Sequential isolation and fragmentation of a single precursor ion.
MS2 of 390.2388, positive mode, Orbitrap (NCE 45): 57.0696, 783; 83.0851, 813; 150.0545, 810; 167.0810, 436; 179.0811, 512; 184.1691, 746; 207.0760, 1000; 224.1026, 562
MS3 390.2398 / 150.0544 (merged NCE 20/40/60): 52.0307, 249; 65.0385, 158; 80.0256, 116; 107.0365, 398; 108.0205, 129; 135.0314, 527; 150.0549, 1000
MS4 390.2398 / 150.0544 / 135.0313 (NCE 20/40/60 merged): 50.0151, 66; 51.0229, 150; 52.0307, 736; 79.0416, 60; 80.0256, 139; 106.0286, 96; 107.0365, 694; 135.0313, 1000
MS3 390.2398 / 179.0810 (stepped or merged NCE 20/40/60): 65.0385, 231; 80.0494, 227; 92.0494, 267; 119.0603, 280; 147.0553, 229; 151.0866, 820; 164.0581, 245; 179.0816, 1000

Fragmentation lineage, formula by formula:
C21H32N3O4+, minus C13H24N2O2 gives C8H8NO2+, minus CH3 gives C7H5NO2+
C21H32N3O4+, minus C12H21NO2 gives C9H11N2O2+
What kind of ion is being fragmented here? [M+H]+. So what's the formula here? C21H31N3O4. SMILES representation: COc1cc(C=NNC(=O)C2CCC(C(C)(C)C)CC2)ccc1OCC(N)=O.
